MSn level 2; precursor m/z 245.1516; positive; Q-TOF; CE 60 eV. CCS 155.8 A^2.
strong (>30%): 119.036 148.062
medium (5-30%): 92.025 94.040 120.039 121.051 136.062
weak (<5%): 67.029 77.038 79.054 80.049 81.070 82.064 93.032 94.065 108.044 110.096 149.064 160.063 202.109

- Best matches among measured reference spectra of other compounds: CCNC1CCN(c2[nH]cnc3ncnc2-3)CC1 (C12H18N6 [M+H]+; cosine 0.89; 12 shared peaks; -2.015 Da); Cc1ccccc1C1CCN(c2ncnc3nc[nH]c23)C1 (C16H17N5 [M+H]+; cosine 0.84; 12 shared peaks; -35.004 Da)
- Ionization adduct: [M+H]+
- Formulas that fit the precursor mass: C12H16N6 (+2.8 ppm), C11H20F4O (-2.9 ppm), C11H21ClN4 (-4.7 ppm), C6H18F2N6O2 (-6.6 ppm), C16H20O2 (-8.2 ppm); 8 CHNOPSFCl formulas within 10 ppm
- What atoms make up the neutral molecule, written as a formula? C12H16N6
- Anything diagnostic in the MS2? 136.062 = protonated adenine
- Substructure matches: secondary amine; pyrrolidine; imidazole; pyrimidine
- Tentative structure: c1nc(N2CCC3(CCNC3)C2)c2[nH]cnc2n1
